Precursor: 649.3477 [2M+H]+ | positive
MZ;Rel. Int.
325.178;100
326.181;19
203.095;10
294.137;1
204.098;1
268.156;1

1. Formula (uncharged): C17H20N6O
2. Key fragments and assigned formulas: 325.178 C17H21N6O+
3. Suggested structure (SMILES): Cc1nn(C)c(C)c1-c1cc(C(=O)N(C)Cc2cccnc2)[nH]n1
4. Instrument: Bruker timsTOF Pro 2
5. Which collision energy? 40 eV
6. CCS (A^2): 251.3
